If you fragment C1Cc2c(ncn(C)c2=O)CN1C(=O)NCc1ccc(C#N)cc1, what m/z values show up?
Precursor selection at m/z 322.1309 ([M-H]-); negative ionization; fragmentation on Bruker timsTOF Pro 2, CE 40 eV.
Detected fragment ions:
92.050 (0.05), 102.035 (0.91) C7H4N-, 129.045 (0.07) C8H5N2-, 135.057 (1.00) C7H7N2O-, 137.073 (0.39) C7H9N2O-, 157.043 (0.11) C9H5N2O-, 162.069 (0.08) C8H8N3O-, 164.086 (0.08)
